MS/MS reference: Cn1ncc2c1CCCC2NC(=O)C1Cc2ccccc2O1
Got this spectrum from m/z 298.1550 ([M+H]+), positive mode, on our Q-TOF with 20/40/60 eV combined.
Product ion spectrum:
[91.055, 0.05], [93.058, 0.03], [94.066, 0.07], [119.059, 0.03], [120.068, 0.03], [135.092, 1.00], [298.155, 0.28]
